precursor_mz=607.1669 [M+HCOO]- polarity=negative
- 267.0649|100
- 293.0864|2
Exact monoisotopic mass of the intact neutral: 562.1686. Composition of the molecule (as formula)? C27H30O13. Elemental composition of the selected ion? C28H31O15-. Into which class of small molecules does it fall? Isoflavonoids / Isoflavonoid O-glycosides. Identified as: Glycyroside. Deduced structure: COc1ccc(-c2coc3cc(OC4OC(CO)C(O)C(O)C4OC4OCC(O)(CO)C4O)ccc3c2=O)cc1. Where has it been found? Spatholobus suberectus, Glycyrrhiza uralensis. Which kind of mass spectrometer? Orbitrap ID-X. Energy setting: NCE 20.
